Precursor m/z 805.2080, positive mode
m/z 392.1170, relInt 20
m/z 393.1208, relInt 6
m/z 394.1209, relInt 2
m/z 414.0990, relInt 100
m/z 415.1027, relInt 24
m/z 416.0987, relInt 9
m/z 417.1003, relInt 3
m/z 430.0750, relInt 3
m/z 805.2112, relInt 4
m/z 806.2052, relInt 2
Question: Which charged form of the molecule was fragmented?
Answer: [2M+Na]+
Question: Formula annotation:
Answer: C19H21NO6S
Question: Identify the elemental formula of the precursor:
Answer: C38H42N2NaO12S2+
Question: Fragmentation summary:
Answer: 414.0990 C19H21NNaO6S+
Question: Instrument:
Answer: Bruker timsTOF Pro 2
Question: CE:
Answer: 20 eV
Question: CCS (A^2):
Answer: 286.5
